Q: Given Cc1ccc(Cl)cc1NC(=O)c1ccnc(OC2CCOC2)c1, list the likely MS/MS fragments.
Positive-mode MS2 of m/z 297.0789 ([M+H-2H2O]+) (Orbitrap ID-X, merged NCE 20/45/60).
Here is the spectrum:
297.0808|100,
253.0545|62,
170.0714|45,
236.9839|24,
182.0714|23,
169.0636|14,
226.0437|9,
45.0334|8 (C2H5O+)
